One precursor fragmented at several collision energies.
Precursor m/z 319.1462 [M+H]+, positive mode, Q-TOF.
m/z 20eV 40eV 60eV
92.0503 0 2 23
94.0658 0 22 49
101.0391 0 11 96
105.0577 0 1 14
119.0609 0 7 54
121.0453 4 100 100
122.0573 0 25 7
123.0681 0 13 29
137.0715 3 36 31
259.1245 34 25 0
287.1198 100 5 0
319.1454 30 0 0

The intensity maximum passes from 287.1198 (C16H16FN2O2+) at low energy to 121.0453 (C8H6F+) at high energy.
1. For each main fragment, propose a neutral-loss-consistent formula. 287.1198 C16H16FN2O2+, 259.1245 C15H16FN2O+, 137.0715 C7H9N2O+, 123.0681 C7H9NO+, 121.0453 C8H6F+, 119.0609 C7H7N2+, 105.0577 C7H7N+, 101.0391 C8H5+
2. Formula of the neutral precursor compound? C17H19FN2O3
3. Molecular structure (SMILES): COC(C)(C(=O)NCc1cc(C)[nH]c(=O)c1)c1ccccc1F
4. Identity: 2-(2-fluorophenyl)-2-methoxy-N-[(6-methyl-2-oxo-1,2-dihydropyridin-4-yl)methyl]propanamide
